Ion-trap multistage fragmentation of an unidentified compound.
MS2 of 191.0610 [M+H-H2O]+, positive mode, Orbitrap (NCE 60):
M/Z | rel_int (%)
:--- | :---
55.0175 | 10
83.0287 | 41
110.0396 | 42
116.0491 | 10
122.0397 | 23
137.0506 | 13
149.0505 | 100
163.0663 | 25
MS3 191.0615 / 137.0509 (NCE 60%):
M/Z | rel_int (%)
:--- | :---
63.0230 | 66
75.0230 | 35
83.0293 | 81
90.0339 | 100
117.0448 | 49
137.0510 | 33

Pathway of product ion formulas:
C10H8FN2O+, minus C3H2O gives C7H6FN2+
{"formula": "C10H9FN2O2", "smiles": "O=C(O)CCc1nc2c(F)cccc2[nH]1", "name": "3-(4-fluoro-1H-1,3-benzodiazol-2-yl)propanoic acid"}
